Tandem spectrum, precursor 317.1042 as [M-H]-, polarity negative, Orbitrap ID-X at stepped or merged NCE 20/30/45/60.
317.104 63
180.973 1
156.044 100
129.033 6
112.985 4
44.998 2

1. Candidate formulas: C18H14N4O2 (-0.6 ppm), C12H19ClF4N2O (-2.3 ppm), C8H20FN4O6P (+3.2 ppm), C11H20F2O8 (-3.6 ppm), C15H20F2O3S (+4.3 ppm); 33 CHNOPSFCl formulas within 5 ppm
2. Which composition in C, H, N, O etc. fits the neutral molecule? C18H14N4O2
3. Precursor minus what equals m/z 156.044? C10H9O2
4. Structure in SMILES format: c1ccc2c(c1)OCCC2c1nc(-c2ccc3nc[nH]c3c2)no1
